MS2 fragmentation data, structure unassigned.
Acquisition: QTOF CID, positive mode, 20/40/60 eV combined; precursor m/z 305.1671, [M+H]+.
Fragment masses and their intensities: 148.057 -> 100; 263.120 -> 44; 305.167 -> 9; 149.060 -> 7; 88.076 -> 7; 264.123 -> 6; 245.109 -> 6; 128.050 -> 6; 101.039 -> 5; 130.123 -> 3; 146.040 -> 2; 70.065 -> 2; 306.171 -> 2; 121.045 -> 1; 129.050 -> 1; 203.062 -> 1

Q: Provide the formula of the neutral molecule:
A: C17H21FN2O2
Q: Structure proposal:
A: CC(C)OC1CC(NC(=O)Cc2c[nH]c3cc(F)ccc23)C1
